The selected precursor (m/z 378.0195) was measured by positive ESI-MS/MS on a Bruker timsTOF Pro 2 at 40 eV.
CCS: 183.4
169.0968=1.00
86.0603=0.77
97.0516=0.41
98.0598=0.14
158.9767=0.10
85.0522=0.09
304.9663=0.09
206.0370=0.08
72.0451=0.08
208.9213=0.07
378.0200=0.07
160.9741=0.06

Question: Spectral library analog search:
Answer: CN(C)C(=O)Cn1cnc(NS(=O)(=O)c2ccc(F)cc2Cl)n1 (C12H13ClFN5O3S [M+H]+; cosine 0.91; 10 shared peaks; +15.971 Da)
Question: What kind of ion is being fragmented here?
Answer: [M+H]+
Question: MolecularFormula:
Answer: C12H13Cl2N5O3S
Question: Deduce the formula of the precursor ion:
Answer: C12H14Cl2N5O3S+
Question: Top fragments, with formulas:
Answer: 97.0516 C3H5N4+, 86.0603 C4H8NO+, 85.0522 C2H5N4+
Question: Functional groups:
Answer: amide; sulfonamide; benzene ring; aryl chloride
Question: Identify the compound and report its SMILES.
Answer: CN(C)C(=O)Cn1cnc(NS(=O)(=O)c2cc(Cl)ccc2Cl)n1
